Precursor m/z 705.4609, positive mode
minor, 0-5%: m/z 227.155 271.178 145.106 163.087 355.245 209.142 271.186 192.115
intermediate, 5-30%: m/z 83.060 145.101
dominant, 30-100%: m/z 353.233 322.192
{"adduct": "[2M+H]+", "neutral_mass": "352.2263", "formula": "C21H28N4O", "fragments": "353.233 C21H29N4O+; 322.192 C20H24N3O+; 145.101 C11H13+; 83.060 C4H7N2+", "groups": "lactam; secondary amine; benzene ring; imidazole", "smiles": "CN1C(=O)CCC(NCc2ccc3c(c2)CCCC3)C1c1nccn1C", "instrument": "Bruker timsTOF Pro 2", "collision_energy": "40 eV", "ccs": "265.8"}
